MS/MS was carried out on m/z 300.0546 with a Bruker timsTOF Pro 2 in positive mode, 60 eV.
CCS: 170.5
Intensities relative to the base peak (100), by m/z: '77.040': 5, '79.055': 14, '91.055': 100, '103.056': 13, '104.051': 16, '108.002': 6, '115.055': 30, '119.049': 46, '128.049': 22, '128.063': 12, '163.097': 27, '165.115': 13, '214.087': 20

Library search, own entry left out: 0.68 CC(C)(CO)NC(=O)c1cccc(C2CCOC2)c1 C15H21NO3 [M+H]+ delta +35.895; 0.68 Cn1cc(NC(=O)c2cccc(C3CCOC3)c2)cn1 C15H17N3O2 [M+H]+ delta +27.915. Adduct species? [M+H-CH3OH]+. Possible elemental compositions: C13H15ClFN3O4 (+0.1 ppm), C10H18FNO8S (-0.5 ppm), C13H17NO7S (+2.9 ppm), C11H12ClF2N7O (-7.4 ppm); 75 CHNOPSFCl formulas within 10 ppm. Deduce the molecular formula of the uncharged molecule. C13H17NO7S. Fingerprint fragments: 77.040 = phenyl. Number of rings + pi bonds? 6. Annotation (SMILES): COC(=O)c1cccc(S(=O)(=O)NCC(C)(O)C(=O)O)c1C.
